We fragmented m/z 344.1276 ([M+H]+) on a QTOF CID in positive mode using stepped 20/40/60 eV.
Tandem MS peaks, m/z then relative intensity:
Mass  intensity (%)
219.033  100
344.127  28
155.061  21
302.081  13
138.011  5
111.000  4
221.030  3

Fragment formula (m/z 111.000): C6H4Cl+
Neutral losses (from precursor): C3H6 (propene) to 302.081
Which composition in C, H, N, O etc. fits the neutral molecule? C17H18ClN5O
Connectivity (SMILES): Cc1cn(-c2ccccc2Cl)nc1C(=O)Nc1cnn(C(C)C)c1
